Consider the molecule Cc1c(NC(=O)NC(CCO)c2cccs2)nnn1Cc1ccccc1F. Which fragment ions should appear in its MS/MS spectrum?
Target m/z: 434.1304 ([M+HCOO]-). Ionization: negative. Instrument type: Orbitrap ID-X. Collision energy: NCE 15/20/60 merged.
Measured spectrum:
41.998 (147), 44.014 (44), 44.998 (205), 109.011 (69), 116.050 (75), 152.017 (145), 182.027 (999), 388.125 (213)
